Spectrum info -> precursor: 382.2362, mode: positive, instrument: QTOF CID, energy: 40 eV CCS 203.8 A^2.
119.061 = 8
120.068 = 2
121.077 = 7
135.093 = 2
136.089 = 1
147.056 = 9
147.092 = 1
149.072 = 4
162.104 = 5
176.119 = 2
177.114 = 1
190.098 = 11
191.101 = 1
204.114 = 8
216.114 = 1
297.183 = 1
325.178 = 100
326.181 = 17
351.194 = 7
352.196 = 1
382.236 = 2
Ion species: [M+H]+
Deduce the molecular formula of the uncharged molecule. C20H27N7O
Top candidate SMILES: Cc1nccnc1N1CCN(C(=O)c2ccnc(N3CCN(C)CC3)c2)CC1
